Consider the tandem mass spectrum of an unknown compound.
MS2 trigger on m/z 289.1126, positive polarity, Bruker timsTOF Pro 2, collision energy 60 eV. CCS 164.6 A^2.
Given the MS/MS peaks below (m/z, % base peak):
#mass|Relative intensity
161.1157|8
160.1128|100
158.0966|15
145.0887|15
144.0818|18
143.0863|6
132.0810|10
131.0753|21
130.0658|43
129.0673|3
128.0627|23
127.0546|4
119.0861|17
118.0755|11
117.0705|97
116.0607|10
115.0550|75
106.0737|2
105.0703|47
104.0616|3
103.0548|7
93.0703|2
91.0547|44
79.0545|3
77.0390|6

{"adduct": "[M+H]+", "precursor_ion": "C14H17N4OS+", "formula": "C14H16N4OS", "rdbe": "9", "groups": "amide, tertiary amine, benzene ring", "smiles": "CC(C(=O)Nc1nncs1)N1CCc2ccccc2C1"}
